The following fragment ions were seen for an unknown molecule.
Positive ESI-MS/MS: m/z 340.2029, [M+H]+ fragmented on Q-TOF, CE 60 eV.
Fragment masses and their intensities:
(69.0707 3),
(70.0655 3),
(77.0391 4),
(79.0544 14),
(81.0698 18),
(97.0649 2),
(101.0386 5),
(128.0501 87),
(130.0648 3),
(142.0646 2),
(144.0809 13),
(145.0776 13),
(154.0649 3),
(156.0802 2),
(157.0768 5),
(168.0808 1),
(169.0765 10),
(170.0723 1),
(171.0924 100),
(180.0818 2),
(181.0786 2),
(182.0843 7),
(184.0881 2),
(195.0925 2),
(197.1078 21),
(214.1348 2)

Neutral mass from [M+H]+: 340.2029 - 1.0073 = 339.1956 Da.
Entry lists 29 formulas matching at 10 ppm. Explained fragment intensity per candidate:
C11H27FN7O2P +2.5 ppm, 87%
C20H25N3O2 +2.8 ppm, 99%
C13H22FN9O +7.3 ppm, 88%
C15H23F2N7 -7.9 ppm, 87%
The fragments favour C20H25N3O2 (+2.8 ppm; RDBE 10).
Observed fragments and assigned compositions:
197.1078 C13H13N2+, loss of C7H13NO2
182.0843 C12H10N2+, loss of C8H16NO2
171.0924 C11H11N2+, loss of C9H15NO2
169.0765 C11H9N2+, loss of C9H17NO2
145.0776 C9H9N2+, loss of C11H17NO2
144.0809 C10H10N+, loss of C10H16N2O2
128.0501 C9H6N+, loss of C11H20N2O2
81.0698 C6H9+, loss of C14H17N3O2
79.0544 C6H7+, loss of C14H19N3O2
The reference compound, CC1CC(C(=O)N2CCN(c3ccc4ccccc4n3)CC2)CCO1, has the formula C20H25N3O2.
The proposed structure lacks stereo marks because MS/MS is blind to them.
